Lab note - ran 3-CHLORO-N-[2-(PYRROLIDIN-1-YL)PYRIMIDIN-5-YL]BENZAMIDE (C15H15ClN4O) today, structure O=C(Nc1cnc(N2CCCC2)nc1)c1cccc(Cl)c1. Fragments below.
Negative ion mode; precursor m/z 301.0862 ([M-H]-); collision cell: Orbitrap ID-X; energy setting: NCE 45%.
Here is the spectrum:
<pre>
301.0853;100 C15H14ClN4O-
237.1144;4 C14H13N4-
189.0772;45 C9H9N4O-
163.0981;4 C8H11N4-
161.0460;12 C7H5N4O-
111.0000;12 C6H4Cl-
41.9980;9 CNO-
</pre>
